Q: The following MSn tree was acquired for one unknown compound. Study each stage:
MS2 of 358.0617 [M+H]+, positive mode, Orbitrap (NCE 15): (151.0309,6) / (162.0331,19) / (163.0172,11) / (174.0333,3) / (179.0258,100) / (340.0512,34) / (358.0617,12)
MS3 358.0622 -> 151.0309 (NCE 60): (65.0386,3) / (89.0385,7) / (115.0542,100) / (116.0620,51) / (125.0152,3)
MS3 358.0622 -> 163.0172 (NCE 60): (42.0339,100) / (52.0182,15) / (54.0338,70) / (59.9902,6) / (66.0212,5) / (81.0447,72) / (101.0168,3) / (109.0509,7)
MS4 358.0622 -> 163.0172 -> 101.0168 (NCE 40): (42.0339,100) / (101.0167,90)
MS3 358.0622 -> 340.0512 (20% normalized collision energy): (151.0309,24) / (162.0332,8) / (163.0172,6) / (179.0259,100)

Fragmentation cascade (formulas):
C14H17ClN3O4S+ -(C5H9N3O4S)-> C9H8Cl+
C14H17ClN3O4S+ -(H2O)-> C14H15ClN3O3S+
1. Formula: C14H16ClN3O4S
2. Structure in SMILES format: Clc1ccccc1CC(CNS(=O)(=O)c1cn(C)cn1)C(=O)O
